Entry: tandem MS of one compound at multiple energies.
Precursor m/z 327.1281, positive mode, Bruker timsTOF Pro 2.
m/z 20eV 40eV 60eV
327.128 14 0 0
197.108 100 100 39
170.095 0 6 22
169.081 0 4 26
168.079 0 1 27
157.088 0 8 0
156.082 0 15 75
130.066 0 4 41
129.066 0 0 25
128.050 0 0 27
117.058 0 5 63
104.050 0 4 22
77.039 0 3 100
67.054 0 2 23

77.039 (C6H5+) becomes the base peak at high energy, while 197.108 (C13H13N2+) holds that role at low energy.
Adduct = [M+H]+
Formula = C17H18N4OS
Name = 5-methyl-3-{[({1-phenyl-1H,4H,5H,6H-cyclopenta[c]pyrazol-3-yl}methyl)sulfanyl]methyl}-1,2,4-oxadiazole
Smiles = Cc1nc(CSCc2nn(-c3ccccc3)c3c2CCC3)no1
